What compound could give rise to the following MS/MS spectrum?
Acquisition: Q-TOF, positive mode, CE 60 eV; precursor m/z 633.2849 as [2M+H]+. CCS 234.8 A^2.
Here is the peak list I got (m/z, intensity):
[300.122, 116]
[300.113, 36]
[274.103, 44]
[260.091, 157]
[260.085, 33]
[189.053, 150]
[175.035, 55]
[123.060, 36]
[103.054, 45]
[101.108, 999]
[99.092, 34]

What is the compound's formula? C15H19F3N2O2. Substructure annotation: amide, secondary amine, benzene ring, piperazine, trifluoromethyl. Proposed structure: CC1CNCCN1C(=O)CCc1ccccc1OC(F)(F)F.
